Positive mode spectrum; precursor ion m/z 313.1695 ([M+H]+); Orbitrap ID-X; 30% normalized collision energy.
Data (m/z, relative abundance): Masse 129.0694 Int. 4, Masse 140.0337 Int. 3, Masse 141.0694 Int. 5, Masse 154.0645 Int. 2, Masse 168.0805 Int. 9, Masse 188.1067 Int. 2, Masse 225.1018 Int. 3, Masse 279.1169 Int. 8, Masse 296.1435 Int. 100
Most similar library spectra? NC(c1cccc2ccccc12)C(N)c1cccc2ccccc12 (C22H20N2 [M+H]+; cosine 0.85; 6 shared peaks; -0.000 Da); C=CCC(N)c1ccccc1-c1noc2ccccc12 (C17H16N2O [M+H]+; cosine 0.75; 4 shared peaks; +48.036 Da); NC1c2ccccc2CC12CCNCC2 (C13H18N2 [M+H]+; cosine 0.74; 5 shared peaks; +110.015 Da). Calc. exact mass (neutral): 312.1626. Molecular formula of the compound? C22H20N2. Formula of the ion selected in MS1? C22H21N2+. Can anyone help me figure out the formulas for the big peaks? 296.1435 C22H18N+; 279.1169 C22H15+; 168.0805 C12H10N+.
